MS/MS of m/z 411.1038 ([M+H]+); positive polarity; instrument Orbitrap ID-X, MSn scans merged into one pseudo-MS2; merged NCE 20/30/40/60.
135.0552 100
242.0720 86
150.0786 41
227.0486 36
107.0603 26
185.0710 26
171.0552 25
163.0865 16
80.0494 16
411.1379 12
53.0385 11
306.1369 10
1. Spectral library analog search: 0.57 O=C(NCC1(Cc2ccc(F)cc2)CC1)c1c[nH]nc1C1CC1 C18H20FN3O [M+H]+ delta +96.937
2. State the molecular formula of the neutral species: C18H22N2O5S2
3. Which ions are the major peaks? 242.0720 C10H14N2O3S+, 150.0786 C8H10N2O+, 135.0552 C7H7N2O+
4. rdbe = 9
5. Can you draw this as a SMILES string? COc1ccc(N2CCCS2(=O)=O)cc1NS(=O)(=O)c1ccc(C)cc1C
